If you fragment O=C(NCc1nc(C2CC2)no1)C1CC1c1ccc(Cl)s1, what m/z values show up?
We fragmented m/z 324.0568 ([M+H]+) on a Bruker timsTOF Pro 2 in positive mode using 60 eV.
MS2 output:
**MAJOR (>30%)** 121.0112 [C7H5S+],122.0189 [C7H6S+],150.0138
**MODERATE (5-30%)** 77.0393,78.0469
**MINOR (<5%)** 78.9411,96.0035 [C5H4S+],113.0159,130.9723 [C5H4ClS+],156.9878 [C7H6ClS+]
Collision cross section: 181.2
